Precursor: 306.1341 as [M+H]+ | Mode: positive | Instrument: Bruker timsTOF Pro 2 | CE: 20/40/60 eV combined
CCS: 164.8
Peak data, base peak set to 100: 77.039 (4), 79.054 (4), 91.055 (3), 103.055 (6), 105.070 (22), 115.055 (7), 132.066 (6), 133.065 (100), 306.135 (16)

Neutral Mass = 305.1263
Diagnostic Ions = 91.055 = benzyl/tropylium, 77.039 = phenyl
Formula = C16H19NO5
Rdbe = 8
Groups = carboxylic acid; amide; benzene ring; morpholine
Smiles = O=C(O)C1CN(C(=O)CC2OCCc3ccccc32)CCO1
